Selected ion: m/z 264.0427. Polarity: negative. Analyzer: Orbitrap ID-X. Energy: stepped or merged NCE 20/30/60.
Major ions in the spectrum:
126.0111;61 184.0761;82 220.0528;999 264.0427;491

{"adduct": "[M-H]-", "neutral_mass": "265.0506", "precursor_ion": "C13H11ClNO3-", "fragments": "220.0528 C12H11ClNO-, 184.0761 C12H10NO-, 126.0111 C6H5ClN-", "neutral_losses": "CO2 (carbon dioxide) to 220.0528", "formula": "C13H12ClNO3", "rdbe": "8", "groups": "carboxylic acid, amide, benzene ring, aryl chloride", "smiles": "C(=O)(O)c1cc(Cl)cc(NC(=O)C2CC=CC2)c1"}
